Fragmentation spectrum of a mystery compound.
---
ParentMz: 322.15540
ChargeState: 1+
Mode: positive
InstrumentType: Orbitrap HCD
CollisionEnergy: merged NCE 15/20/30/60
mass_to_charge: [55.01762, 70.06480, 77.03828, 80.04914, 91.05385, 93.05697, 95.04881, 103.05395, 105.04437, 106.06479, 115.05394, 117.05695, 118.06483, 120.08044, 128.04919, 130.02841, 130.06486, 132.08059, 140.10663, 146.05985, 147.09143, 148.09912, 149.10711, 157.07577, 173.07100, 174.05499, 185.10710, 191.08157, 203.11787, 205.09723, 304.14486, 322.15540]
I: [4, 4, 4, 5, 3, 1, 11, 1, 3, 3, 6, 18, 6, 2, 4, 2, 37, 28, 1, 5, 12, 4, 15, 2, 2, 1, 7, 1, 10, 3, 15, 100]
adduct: [M+H]+
formula: C19H19N3O2
smiles: O=C(C1CC(c2ccccc2)=NO1)N1CCCC1c1cccnc1
